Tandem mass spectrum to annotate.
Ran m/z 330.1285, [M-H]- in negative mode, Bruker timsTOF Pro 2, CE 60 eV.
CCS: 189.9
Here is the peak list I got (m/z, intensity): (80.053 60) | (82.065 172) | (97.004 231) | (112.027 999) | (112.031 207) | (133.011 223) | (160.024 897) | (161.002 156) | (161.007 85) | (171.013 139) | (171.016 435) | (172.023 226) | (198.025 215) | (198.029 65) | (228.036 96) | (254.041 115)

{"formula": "C17H21N3O2S", "smiles": "O=C(NC)C(CC(C)C)NC(=O)c1ccc(-c2cscn2)cc1", "name": "N,4-dimethyl-2-{[4-(1,3-thiazol-4-yl)phenyl]formamido}pentanamide"}
